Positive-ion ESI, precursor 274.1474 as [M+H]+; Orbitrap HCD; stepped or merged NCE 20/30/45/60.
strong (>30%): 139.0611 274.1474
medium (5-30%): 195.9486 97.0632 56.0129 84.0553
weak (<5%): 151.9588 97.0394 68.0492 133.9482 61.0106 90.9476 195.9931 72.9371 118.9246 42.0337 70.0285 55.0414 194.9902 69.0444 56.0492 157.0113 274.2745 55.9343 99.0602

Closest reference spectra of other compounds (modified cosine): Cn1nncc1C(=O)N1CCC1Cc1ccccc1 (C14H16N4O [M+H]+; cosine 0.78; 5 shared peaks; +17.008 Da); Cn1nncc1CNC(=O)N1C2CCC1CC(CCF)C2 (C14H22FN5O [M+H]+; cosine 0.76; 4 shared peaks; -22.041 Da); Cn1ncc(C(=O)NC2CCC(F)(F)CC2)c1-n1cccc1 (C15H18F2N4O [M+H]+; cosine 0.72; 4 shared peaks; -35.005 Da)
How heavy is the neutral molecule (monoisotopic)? 273.1401
Formula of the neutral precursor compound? C11H17F2N5O
Which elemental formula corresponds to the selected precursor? C11H18F2N5O+
Annotate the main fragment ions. 139.0611 C5H7N4O+; 97.0632 C4H7N3+; 56.0129 C2H2NO+
Functional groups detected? urea
Any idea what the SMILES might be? Cn1nncc1CNC(=O)NC1CCC(F)(F)CC1
So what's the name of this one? 1-(4,4-difluorocyclohexyl)-3-[(1-methyl-1H-1,2,3-triazol-5-yl)methyl]urea
